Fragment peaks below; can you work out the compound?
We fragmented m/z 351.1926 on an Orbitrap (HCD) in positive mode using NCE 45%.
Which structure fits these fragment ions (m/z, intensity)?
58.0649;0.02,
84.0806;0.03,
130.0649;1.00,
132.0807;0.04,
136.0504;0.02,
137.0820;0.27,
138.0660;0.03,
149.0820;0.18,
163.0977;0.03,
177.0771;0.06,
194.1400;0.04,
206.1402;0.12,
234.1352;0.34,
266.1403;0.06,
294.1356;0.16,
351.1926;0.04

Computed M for [M+H]+: 351.1926 - 1.0073 = 350.1853
Formula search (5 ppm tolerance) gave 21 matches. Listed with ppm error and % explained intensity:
C19H22N6O -0.5 ppm, 100%
C19H30N2S2 +0.8 ppm, 48%
C11H24ClFN10 -1.4 ppm, 39%
C18H26N2O5 +3.3 ppm, 46%
C16H23FN6O2 -3.8 ppm, 98%
Candidate C19H22N6O preferred (-0.5 ppm, RDBE 12); candidates such as C16H23FN6O2 achieve the same coverage only with more heteroatom kinds.
How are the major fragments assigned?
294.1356 C16H16N5O+, loss of C3H7N
266.1403 C15H16N5+, loss of C4H7NO
234.1352 C11H16N5O+, loss of C8H7N
206.1402 C10H16N5+, loss of C9H7NO
194.1400 C9H16N5+, loss of C10H7NO
177.0771 C8H9N4O+, loss of C11H14N2
149.0820 C7H9N4+, loss of C12H14N2O
137.0820 C6H9N4+, loss of C13H14N2O
130.0649 C9H8N+, loss of C10H15N5O
Fragments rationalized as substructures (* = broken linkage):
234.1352 *CC(=O)Nc1cc(N2CCN(C)CC2)ncn1
194.1400 *Nc1cc(N2CCN(C)CC2)ncn1
130.0649 *Cn1ccc2ccccc21
Annotation: CN1CCN(c2cc(NC(=O)Cn3ccc4ccccc43)ncn2)CC1, C19H22N6O
